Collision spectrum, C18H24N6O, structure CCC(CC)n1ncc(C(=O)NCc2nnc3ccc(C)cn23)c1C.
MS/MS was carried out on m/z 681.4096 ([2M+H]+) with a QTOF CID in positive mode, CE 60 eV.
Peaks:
high: 109.0407 [C5H5N2O+],179.1177 [C10H15N2O+] | mid: 134.0723 [C7H8N3+],163.0897,163.0979 [C8H11N4+],341.2058 [C18H25N6O+] | low: 146.0720 [C8H8N3+],162.0914 [C10H12NO+]
